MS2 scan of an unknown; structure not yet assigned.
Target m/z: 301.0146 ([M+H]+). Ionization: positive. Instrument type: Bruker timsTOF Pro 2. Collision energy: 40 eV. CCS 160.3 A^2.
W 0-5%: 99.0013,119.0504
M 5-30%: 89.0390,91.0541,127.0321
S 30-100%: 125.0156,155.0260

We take [M+H]+, so the intact neutral weighs 301.0146 - 1.0073 = 300.0073 Da.
Mass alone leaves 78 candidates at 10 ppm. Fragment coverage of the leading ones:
C7H7ClF2N4O5 +0.1 ppm, 100%
C6H7F3N6OS2 -0.5 ppm, 100%
C8H13O8PS +1.5 ppm, 100%
C12H10Cl2N2O3 +1.6 ppm, 100%
Tie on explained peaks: C12H10Cl2N2O3 vs C8H13O8PS. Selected C12H10Cl2N2O3 at +1.6 ppm, RDBE 8.
Peak-by-peak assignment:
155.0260 C8H8ClO+, loss of C4H3ClN2O2
127.0321 C7H8Cl+, loss of C5H3ClN2O3
125.0156 C7H6Cl+, loss of C5H5ClN2O3; chlorobenzyl
91.0541 C7H7+, loss of C5H4Cl2N2O3; benzyl/tropylium
89.0390 C7H5+, loss of C5H6Cl2N2O3
Interpreted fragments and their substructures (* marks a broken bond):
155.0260 *Cc1c(Cl)cccc1OC
127.0321 *Cc1c(*)cccc1Cl
125.0156 *Cc1c(*)cccc1Cl
The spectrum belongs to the C12H10Cl2N2O3 compound COc1cccc(Cl)c1Cn1cc(Cl)c(=O)[nH]c1=O.
